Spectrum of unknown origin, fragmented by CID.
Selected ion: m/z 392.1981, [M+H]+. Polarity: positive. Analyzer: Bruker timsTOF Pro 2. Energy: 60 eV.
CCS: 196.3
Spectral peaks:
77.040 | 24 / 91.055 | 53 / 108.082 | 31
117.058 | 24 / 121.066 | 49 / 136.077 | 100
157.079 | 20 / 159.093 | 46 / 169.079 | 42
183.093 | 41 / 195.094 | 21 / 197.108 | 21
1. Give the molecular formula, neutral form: C23H25N3O3
2. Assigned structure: Cc1ccccc1-n1nccc1C1OCCC1C(=O)Nc1ccc(C)c(O)c1C
3. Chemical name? (2S,3S)-N-(3-hydroxy-2,4-dimethylphenyl)-2-[1-(2-methylphenyl)-1H-pyrazol-5-yl]oxolane-3-carboxamide
